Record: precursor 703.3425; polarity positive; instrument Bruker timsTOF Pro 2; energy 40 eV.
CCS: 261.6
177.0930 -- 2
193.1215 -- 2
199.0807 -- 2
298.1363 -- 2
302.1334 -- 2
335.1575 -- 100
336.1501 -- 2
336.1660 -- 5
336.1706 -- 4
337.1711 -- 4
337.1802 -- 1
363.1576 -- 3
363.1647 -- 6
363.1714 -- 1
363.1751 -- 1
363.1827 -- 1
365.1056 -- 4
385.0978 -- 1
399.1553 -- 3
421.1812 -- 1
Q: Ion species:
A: [2M+Na]+
Q: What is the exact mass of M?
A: 340.1760
Q: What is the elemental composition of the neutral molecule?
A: C16H20N8O
Q: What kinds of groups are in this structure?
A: amide, alkyne
Q: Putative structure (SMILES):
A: c1(CNC(=O)CCC2(CCC#C)N=N2)nnc2ccc(N(C)C)nn12
